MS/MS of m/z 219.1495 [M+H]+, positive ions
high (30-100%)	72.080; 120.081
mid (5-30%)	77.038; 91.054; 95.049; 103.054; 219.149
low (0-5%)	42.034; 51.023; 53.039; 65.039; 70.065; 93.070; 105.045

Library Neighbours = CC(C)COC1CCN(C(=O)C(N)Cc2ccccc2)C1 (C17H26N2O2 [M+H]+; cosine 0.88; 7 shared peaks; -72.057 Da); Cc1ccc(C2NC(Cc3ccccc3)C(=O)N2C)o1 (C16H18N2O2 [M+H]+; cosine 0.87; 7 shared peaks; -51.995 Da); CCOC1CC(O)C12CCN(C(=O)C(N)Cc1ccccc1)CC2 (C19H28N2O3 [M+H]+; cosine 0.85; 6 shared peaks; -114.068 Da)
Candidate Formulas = C13H18N2O (+1.4 ppm), C10H19FN2O2 (-3.8 ppm)
Formula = C13H18N2O
Precursor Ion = C13H19N2O+
Fragments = 120.081 C8H10N+, 103.054 C8H7+, 72.080 C4H10N+
Groups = lactam; secondary amine; benzene ring
Smiles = CN1C(=O)C(Cc2ccccc2)NC1(C)C
Instrument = Orbitrap ID-X, MSn scans merged into one pseudo-MS2
Collision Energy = stepped or merged NCE 15/20/40/60
